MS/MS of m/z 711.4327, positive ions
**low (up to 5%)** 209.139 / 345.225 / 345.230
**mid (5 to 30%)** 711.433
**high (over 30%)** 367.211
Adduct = [2M+Na]+
Formula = C19H28N4O2
Fragments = 367.211 C19H28N4NaO2+
Smiles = n1c(C2CC2)n[nH]c1C1CC(OC)CN1C(=O)C=C1CCC(C)CC1
Instrument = Bruker timsTOF Pro 2
Collision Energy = 20/40/60 eV combined
Ccs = 271.7
